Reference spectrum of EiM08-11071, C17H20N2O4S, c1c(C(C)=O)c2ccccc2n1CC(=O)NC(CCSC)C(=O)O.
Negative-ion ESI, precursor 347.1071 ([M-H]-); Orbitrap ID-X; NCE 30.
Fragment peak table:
[170.0598,100] / [172.0754,87] / [148.0425,76] / [158.0598,50] / [46.9955,28] / [128.0495,12] / [255.1120,6] / [198.0545,5] / [347.1049,5] / [299.1017,5] / [157.0520,4] / [130.0651,3]
